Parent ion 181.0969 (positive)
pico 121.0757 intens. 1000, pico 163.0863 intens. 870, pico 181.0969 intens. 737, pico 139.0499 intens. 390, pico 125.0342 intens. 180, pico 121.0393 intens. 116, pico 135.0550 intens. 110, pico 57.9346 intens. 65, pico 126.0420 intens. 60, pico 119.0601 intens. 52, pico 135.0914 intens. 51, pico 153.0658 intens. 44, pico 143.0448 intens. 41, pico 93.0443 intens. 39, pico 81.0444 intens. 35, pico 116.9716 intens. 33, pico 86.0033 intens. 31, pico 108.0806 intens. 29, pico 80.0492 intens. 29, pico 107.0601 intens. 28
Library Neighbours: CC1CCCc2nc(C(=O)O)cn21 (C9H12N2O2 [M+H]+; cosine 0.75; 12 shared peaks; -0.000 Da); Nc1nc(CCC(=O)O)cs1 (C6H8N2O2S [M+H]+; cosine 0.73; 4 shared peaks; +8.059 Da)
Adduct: [M+H]+
Neutral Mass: 180.0899
Formula: C9H12N2O2
Fragments: 163.0863 C9H11N2O+; 139.0499 C6H7N2O2+; 125.0342 C5H5N2O2+; 121.0757 C7H9N2+; 121.0393 C6H5N2O+
Smiles: CC1CCCc2ncc(C(=O)O)n21
Instrument: Orbitrap ID-X
Collision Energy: NCE 45
